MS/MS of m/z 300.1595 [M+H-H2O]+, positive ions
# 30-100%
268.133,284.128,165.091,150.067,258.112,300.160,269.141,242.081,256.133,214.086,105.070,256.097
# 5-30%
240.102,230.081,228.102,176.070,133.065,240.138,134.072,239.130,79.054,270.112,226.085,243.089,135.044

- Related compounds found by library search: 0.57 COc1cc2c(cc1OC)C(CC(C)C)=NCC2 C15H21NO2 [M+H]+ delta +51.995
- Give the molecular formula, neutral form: C18H23NO4
- Major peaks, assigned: 284.128 C17H18NO3+, 269.141 C17H19NO2+, 268.133 C17H18NO2+, 258.112 C15H16NO3+, 256.133 C16H18NO2+, 242.081 C14H12NO3+, 165.091 C10H13O2+, 150.067 C9H10O2+
- What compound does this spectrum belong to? 2-[2-(3,4-dimethoxyphenyl)ethyl]-3-hydroxy-2,3,4,5,6,7-hexahydro-1H-isoindol-1-one
- Write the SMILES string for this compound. COc1ccc(CCN2C(=O)C3=C(CCCC3)C2O)cc1OC
- Instrument: Orbitrap ID-X
- Energy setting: NCE 60
